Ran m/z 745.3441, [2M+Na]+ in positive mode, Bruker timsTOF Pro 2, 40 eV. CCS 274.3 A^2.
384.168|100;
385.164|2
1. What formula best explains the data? C22H23N3O2
2. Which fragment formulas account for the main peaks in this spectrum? 384.168 C22H23N3NaO2+
